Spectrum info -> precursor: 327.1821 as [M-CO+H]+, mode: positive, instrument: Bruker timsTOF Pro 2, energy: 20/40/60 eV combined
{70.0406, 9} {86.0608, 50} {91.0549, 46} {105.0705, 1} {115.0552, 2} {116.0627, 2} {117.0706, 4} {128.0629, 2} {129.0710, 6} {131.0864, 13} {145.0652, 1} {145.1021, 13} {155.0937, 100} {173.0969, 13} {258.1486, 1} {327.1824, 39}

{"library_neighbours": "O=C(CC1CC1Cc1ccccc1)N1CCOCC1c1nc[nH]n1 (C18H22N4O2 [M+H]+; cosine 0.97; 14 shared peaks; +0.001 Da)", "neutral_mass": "354.1692", "formula": "C19H22N4O3", "fragments": "155.0937 C6H11N4O+, 131.0864 C10H11+, 129.0710 C10H9+, 86.0608 C4H8NO+, 70.0406 C2H4N3+", "rdbe": "11", "groups": "amide, benzene ring, furan", "smiles": "Cc1cc2cc(C(=O)N(C)CC3OCCC3c3ncn[nH]3)oc2cc1C"}
